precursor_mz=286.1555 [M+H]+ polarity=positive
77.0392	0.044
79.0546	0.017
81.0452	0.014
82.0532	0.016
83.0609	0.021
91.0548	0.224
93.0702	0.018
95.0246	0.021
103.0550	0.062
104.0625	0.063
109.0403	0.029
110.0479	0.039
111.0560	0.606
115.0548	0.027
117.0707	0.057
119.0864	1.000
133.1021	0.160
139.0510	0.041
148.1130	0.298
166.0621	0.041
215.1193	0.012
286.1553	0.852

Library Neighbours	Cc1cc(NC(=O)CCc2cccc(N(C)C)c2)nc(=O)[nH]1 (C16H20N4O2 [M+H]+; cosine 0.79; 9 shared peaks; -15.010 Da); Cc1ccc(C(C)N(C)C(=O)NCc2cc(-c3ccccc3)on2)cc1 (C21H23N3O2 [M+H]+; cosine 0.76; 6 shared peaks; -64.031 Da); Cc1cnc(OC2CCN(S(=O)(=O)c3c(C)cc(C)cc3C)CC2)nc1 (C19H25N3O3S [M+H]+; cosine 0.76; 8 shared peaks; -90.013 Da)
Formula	C16H19N3O2
Precursor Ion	C16H20N3O2+
Fragments	148.1130 C10H14N+; 119.0864 C9H11+; 111.0560 C5H7N2O+
Diagnostic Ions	91.0548 = benzyl/tropylium, 77.0392 = phenyl
Rdbe	9
Smiles	COc1nccc(C(=O)N(C)Cc2cc(C)ccc2C)n1
Instrument	Bruker timsTOF Pro 2
Collision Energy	stepped 20/40/60 eV
Ccs	163.9
